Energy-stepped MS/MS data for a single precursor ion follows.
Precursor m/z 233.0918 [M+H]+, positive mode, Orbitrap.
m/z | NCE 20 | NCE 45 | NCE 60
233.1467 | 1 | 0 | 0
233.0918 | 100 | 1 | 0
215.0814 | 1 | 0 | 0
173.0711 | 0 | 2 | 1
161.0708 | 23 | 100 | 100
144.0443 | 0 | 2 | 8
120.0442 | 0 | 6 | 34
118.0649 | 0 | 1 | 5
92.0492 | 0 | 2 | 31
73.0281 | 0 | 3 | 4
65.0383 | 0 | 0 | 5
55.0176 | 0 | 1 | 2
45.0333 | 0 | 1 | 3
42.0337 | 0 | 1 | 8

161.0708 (C9H9N2O+) becomes the base peak at high energy, while 233.0918 (C12H13N2O3+) holds that role at low energy.
formula: C12H12N2O3
name: 3-(2-METHYL-4-OXO-4H-QUINAZOLIN-3-YL)-PROPIONIC ACID
smiles: Cc1nc2ccccc2c(=O)n1CCC(=O)O
